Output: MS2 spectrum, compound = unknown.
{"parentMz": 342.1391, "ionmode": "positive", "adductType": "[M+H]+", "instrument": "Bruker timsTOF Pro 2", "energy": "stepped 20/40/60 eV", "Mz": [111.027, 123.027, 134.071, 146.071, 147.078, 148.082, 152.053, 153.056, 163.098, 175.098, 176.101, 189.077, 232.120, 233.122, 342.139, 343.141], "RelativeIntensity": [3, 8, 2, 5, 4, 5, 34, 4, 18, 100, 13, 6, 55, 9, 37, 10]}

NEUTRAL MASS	341.1310
PRECURSOR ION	C17H20N5OS+
FRAGMENTS	232.120 C11H14N5O+, 175.098 C9H11N4+, 152.053 C8H10NS+
FORMULA	C17H19N5OS
RDBE	11
GROUPS	amide; tertiary amine; pyridine; thiophene; pyrazole
SMILES	Cc1nn(C)c2ncc(NC(=O)CN3CCc4sccc4C3)cc12
